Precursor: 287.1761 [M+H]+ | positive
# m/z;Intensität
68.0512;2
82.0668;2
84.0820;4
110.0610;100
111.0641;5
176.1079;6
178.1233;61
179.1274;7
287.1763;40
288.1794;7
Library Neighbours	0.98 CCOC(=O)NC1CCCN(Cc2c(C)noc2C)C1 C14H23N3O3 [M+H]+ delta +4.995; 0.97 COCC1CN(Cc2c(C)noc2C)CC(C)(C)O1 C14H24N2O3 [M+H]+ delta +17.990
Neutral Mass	286.1681
Formula	C17H22N2O2
Precursor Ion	C17H23N2O2+
Fragments	178.1233 C11H16NO+, 176.1079 C11H14NO+, 110.0610 C6H8NO+, 84.0820 C5H10N+
Smiles	c1ccc(OC2CCN(Cc3c(C)noc3C)CC2)cc1
Name	1-[(3,5-dimethyl-1,2-oxazol-4-yl)methyl]-4-phenoxypiperidine
Instrument	Bruker timsTOF Pro 2
Collision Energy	20 eV
Ccs	173.7
